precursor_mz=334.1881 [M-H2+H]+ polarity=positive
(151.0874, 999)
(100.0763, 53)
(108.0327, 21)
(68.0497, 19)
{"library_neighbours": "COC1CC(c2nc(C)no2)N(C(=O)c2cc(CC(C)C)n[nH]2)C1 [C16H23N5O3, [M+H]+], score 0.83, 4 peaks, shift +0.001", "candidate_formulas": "C16H25N5O3 (+2.2 ppm), C11H23F2N9O (-8.6 ppm), C13H26F5N3O (-9.3 ppm), C14H24F3N5O (+9.5 ppm); 18 CHNOPSFCl formulas within 10 ppm", "formula": "C16H25N5O3", "precursor_ion": "C16H24N5O3+", "smiles": "Cn1ccnc1CN1CCCC(NC(=O)N2CCCC2CO)C1=O", "instrument": "Bruker timsTOF Pro 2", "collision_energy": "40 eV", "ccs": "181.5"}
